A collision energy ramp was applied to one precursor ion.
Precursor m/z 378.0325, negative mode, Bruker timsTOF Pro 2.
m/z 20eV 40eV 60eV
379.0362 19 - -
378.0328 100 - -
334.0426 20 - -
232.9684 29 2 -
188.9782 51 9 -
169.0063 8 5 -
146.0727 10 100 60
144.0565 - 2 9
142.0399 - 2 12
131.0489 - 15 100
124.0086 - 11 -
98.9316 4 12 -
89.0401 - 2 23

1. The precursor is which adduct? [M-H]-
2. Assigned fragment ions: 334.0426 C15H13ClN3O2S-; 232.9684 C8H6ClO4S-; 188.9782 C7H6ClO2S-; 146.0727 C8H8N3-; 89.0401 C7H5-
3. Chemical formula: C16H14ClN3O4S
4. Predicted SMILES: CNc1ccc(C#N)cc1NS(=O)(=O)c1cc(C(=O)O)cc(C)c1Cl
